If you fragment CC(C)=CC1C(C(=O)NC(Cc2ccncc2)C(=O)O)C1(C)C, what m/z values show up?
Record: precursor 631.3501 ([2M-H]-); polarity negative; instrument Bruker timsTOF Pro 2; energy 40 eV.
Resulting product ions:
INTENSE (above 30% of base peak) | 315.172 [C18H23N2O3-]
MODERATE (5-30%) | 148.040 [C8H6NO2-]	166.124 [C10H16NO-]
CCS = 257.6
